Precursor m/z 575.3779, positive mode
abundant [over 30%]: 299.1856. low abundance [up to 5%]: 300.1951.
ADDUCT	[2M+Na]+
FORMULA	C15H24N4O
INSTRUMENT	Bruker timsTOF Pro 2
COLLISION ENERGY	20/40/60 eV combined
CCS	242.6
